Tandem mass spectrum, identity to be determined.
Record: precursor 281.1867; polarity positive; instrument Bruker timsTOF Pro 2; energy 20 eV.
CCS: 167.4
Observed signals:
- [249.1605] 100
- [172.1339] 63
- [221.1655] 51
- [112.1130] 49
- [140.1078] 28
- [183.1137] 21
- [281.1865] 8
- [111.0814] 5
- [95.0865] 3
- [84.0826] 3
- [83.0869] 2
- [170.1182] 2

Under [M+H]+, neutral M equals 281.1867 - 1.0073 = 280.1794 Da.
13 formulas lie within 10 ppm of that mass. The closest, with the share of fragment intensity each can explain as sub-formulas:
C8H24N8OS +0.2 ppm, 83%
C15H24N2O3 +2.6 ppm, 99%
C10H25ClN6O +5.7 ppm, 87%
C9H25N6O2P +6.3 ppm, 92%
C8H21FN8O2 +8.1 ppm, 99%
Fragment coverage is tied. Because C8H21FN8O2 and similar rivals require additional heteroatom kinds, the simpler C15H24N2O3 is chosen (+2.6 ppm; RDBE 5).
Consistent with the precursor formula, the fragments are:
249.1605 C14H21N2O2+, loss of methanol (CH4O)
221.1655 C13H21N2O+, loss of C2H4O2
183.1137 C9H15N2O2+, loss of C6H10O
172.1339 C9H18NO2+, loss of C6H7NO
140.1078 C8H14NO+, loss of C7H11NO2
112.1130 C7H14N+, loss of C8H11NO3
111.0814 C7H11O+, loss of C8H14N2O2
95.0865 C7H11+, loss of C8H14N2O3
Result: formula C15H24N2O3, SMILES COC(=O)C1(CNC(=O)NC2CC=CC2)CCCCC1
